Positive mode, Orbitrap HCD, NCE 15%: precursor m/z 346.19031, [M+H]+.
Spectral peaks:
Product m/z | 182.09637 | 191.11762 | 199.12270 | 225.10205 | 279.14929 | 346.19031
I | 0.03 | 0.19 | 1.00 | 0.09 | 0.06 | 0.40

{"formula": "C22H23N3O", "smiles": "Cc1ccc(NC(=O)N2CCn3cccc3C2c2ccccc2)cc1C"}
